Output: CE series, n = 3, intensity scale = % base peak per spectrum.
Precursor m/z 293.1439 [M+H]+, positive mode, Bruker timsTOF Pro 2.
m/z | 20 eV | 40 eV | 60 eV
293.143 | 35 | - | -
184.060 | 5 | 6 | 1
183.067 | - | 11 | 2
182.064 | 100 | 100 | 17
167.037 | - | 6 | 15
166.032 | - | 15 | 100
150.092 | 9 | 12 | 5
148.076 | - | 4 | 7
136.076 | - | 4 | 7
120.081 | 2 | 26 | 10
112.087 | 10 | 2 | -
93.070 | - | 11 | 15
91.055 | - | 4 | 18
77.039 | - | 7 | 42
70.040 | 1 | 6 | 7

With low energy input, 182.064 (C9H12NOS+) is the prominent product ion; with high energy input, 166.032 (C8H8NOS+) is.
{"formula": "C14H20N4OS", "smiles": "c1nc(CSc2nncn2C(C)C)c(C)c(OC)c1C"}
